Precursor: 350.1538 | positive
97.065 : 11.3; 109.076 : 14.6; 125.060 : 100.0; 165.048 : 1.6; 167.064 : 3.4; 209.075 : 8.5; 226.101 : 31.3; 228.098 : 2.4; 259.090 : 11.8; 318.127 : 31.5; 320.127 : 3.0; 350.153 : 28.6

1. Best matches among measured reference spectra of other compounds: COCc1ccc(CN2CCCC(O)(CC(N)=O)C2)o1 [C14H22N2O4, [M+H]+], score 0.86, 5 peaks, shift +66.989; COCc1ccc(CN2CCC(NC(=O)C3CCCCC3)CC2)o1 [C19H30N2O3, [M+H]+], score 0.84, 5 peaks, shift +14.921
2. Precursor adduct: [M+H]+
3. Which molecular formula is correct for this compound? C17H23N3O3S
4. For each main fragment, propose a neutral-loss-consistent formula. 318.127 C16H20N3O2S+, 259.090 C14H15N2OS+, 226.101 C10H16N3OS+, 125.060 C7H9O2+, 109.076 C6H9N2+
5. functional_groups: amide; methoxy; tertiary amine; pyrrolidine; furan; thiazole
6. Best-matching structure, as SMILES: COCc1ccc(CN2CCC(NC(C)=O)(c3nc(C)cs3)C2)o1
7. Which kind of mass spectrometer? Bruker timsTOF Pro 2
8. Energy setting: 20 eV
9. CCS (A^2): 181.9
